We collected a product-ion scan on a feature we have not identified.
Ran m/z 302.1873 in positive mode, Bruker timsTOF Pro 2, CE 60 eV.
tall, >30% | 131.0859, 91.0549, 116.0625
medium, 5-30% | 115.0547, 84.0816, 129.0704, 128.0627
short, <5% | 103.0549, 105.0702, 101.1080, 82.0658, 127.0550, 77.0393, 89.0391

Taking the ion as [M+H]+, the neutral mass is 302.1873 - 1.0073 = 301.1800 Da.
How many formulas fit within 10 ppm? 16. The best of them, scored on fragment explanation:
C17H23N3O2 +3.3 ppm, 100%
C10H20FN9O +8.4 ppm, 85%
C12H21F2N7 -8.7 ppm, 85%
C17H23N3O2 explains the most fragment signal, so it is taken as the formula (+3.3 ppm, 8 rings plus double bonds).
Explaining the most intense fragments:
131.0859 C10H11+, loss of C7H13N3O2
129.0704 C10H9+, loss of C7H15N3O2
128.0627 C10H8+, loss of C7H16N3O2
116.0625 C9H8+, loss of C8H16N3O2
115.0547 C9H7+, loss of C8H17N3O2
103.0549 C8H7+, loss of C9H17N3O2
91.0549 C7H7+, loss of C10H17N3O2; benzyl/tropylium
84.0816 C5H10N+, loss of C12H14N2O2; tetrahydropyridinium (piperidine type)
The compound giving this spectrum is {1-[2-(2,3-dihydro-1H-inden-5-yl)acetyl]piperidin-4-yl}urea, C17H23N3O2, SMILES C1(NC(N)=O)CCN(C(=O)Cc2ccc3c(c2)CCC3)CC1.
Other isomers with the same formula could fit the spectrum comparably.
